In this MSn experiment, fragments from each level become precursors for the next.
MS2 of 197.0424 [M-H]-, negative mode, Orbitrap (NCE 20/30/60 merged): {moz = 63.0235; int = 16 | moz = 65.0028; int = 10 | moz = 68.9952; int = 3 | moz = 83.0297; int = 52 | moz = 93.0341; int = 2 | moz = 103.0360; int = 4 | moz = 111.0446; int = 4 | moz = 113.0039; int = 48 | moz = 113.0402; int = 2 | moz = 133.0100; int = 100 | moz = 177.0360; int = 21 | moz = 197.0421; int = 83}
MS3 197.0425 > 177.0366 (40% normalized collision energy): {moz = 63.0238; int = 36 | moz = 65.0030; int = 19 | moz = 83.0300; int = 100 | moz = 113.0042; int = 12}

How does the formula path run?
C7H8F3O3- -(FH)-> C7H7F2O3-
formula: C7H9F3O3
smiles: CC1OCC(C(F)(F)F)C1C(=O)O
